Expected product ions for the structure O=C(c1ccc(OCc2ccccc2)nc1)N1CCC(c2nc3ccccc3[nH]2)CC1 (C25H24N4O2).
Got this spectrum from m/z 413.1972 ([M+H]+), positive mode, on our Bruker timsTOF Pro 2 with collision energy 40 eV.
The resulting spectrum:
{"peaks": [[91.0549, 1000], [122.0245, 42], [212.0712, 135], [228.1134, 49], [292.1807, 83]]}
CCS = 208.8
